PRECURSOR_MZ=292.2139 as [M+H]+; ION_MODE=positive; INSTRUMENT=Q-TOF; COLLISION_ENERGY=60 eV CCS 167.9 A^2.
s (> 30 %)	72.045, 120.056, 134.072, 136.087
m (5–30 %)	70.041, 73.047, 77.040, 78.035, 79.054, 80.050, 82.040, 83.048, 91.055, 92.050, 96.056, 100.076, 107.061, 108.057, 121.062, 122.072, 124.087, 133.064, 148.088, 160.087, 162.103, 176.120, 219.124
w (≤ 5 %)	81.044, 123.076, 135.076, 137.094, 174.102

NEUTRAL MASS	291.2059
FRAGMENTS	136.087 C7H10N3+; 134.072 C7H8N3+; 122.072 C6H8N3+; 120.056 C6H6N3+; 72.045 C3H6NO+
FORMULA	C15H25N5O
SMILES	CCN(CC)C(=O)N1CCCC(c2nncn2C2CC2)C1
